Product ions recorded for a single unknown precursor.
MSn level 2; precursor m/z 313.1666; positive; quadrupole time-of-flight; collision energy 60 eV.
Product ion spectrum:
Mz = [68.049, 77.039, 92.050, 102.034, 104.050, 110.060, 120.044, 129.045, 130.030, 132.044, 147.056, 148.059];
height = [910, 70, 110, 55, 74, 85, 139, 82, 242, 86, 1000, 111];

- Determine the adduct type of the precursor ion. [M+H]+
- Chemical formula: C17H20N4O2
- Deduced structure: CCN(Cc1nc2ccccc2c(=O)[nH]1)Cc1c(C)noc1C
